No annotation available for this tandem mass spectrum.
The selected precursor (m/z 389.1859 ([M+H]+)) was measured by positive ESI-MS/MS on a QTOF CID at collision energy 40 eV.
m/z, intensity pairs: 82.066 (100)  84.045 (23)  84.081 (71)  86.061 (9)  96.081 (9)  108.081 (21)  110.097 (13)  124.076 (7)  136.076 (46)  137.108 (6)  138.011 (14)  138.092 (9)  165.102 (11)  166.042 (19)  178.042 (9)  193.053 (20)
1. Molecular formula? C19H25ClN6O
2. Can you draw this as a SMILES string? Cc1c(C(=O)N2CCN(c3ccc(Cl)cc3)CC2)nnn1C1CCNCC1
